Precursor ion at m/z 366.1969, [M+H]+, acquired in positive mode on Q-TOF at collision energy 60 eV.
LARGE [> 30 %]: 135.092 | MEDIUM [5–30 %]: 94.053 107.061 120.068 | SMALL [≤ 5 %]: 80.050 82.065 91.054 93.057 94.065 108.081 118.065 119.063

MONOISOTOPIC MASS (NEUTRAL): 365.1885
Formula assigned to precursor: C17H28N5O2S+
Peak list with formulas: 135.092 C8H11N2+; 120.068 C7H8N2+; 108.081 C7H10N+; 107.061 C6H7N2+; 94.053 C5H6N2+
Which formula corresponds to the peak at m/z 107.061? C6H7N2+
m/z 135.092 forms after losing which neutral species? C9H17N3O2S
Formula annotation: C17H27N5O2S
Sum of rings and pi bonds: 7
functional_groups: sulfonamide; imidazole; pyrazole
What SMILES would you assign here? CCc1nn(C)c(CC)c1S(=O)(=O)N(C)Cc1cn2c(n1)CCCC2
